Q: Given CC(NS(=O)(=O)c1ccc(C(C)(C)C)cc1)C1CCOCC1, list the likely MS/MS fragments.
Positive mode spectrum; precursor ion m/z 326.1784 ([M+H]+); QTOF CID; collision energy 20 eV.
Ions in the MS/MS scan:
{"peakList": [[69.0700,79],[95.0862,646],[113.0969,999],[197.0638,842],[199.0589,57],[214.0903,908],[216.0872,53],[326.1778,54]]}
CCS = 178.2
